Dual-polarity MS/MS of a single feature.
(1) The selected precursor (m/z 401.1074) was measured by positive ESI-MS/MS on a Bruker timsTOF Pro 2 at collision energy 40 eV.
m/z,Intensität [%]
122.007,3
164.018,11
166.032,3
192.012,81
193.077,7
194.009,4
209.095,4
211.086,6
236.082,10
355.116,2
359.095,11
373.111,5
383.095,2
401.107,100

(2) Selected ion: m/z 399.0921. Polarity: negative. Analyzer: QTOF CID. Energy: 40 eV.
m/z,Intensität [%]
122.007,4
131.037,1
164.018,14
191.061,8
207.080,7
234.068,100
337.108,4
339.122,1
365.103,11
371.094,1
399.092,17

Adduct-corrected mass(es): 400.1001 from 401.1074 as [M+H]+, 400.0994 from 399.0921 as [M-H]-.
{"formula": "C22H16N4O2S", "fragments": "from the [M-H]- precursor, 365.103 C22H13N4O2-, 337.108 C21H13N4O-, 234.068 C14H8N3O-, 164.018 C8H6NOS-, 122.007 C6H4NS-", "smiles": "O=C1CSc2ccc(C(=O)Nc3cccc(-c4nc5ccccc5[nH]4)c3)cc2N1", "name": "N-[3-(1H-1,3-benzodiazol-2-yl)phenyl]-3-oxo-3,4-dihydro-2H-1,4-benzothiazine-6-carboxamide"}
